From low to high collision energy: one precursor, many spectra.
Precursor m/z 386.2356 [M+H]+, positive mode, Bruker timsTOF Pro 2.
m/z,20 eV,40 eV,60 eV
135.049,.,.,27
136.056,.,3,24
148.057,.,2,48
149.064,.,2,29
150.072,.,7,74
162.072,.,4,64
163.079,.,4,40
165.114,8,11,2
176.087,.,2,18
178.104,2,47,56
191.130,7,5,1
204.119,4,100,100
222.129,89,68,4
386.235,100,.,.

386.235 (C21H29FN5O+) is most intense at low collision energy but is overtaken by 204.119 (C13H15FN+) at high collision energy.
FORMULA	C21H28FN5O
SMILES	CC(Nc1cc(NCC2CC2)ncn1)c1cc(F)ccc1N1CCC(O)CC1
NAME	1-{2-[1-({6-[(cyclopropylmethyl)amino]pyrimidin-4-yl}amino)ethyl]-4-fluorophenyl}piperidin-4-ol
